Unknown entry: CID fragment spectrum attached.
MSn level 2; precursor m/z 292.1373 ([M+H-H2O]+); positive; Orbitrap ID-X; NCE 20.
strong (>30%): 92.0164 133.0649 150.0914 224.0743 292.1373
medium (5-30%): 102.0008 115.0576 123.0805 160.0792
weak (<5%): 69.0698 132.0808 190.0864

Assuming [M+H-H2O]+, subtracting the adduct gives 292.1373 + 17.0033 = 309.1406 Da for the neutral.
Only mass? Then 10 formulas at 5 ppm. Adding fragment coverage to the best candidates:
C9H23N7OS2 +0.1 ppm, 16%
C13H24FNO4S -1.4 ppm, 69%
C11H18F3N5O2 -2.2 ppm, 58%
C16H23NO3S +2.3 ppm, 100%
C12H22F2N3O2P -3.8 ppm, 58%
Fragment-based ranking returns C16H23NO3S; error = +2.3 ppm, RDBE = 6.
How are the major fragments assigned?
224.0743 C11H14NO2S+, loss of C5H8
160.0792 C7H14NOS+, loss of C9H8O
150.0914 C9H12NO+, loss of C7H10OS
133.0649 C9H9O+, loss of C7H13NOS
92.0164 C2H6NOS+, loss of C14H16O
Portions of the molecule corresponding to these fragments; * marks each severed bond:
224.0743 *SCC(=O)NCC1(*)CCCc2occc21
160.0792 *NC(=O)CSC1CCCC1
150.0914 *NCC1(*)CCCc2occc21
133.0649 *CC1(*)CCCc2occc21
Everything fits 2-(cyclopentylsulfanyl)-N-[(4-hydroxy-4,5,6,7-tetrahydro-1-benzofuran-4-yl)methyl]acetamide, C16H23NO3S, SMILES C1(SCC(=O)NCC2(O)CCCc3occc32)CCCC1.
The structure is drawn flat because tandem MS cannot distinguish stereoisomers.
